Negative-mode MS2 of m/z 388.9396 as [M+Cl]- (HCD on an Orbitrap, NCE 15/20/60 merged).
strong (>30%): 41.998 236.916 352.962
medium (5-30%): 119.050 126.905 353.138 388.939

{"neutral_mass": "353.9713", "formula": "C9H11IN2O5", "fragments": "352.962 C9H10IN2O5-, 236.916 C4H2IN2O2-, 126.905 I-, 41.998 CNO-", "neutral_losses": "ClH (hydrogen chloride) to 352.962", "diagnostic_ions": "126.905 = iodide; 41.998 = cyanate", "rdbe": "5", "class": "Nucleosides, nucleotides, and analogues > Pyrimidine nucleosides > Pyrimidine 2-deoxyribonucleosides", "smiles": "O=c1[nH]c(=O)n(C2CC(O)C(CO)O2)cc1I", "name": "idoxuridine"}
